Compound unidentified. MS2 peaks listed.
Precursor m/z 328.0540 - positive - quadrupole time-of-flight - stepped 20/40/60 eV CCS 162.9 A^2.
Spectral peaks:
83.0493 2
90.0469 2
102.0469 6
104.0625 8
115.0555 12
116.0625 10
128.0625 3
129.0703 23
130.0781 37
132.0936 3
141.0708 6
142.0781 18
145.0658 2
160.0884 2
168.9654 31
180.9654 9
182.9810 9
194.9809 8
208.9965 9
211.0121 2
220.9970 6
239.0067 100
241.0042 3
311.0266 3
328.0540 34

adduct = [M+H]+
formula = C14H18BrNO3
name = 4-(3-bromophenyl)-N-(2-hydroxyethyl)oxane-4-carboxamide
smiles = O=C(NCCO)C1(c2cccc(Br)c2)CCOCC1
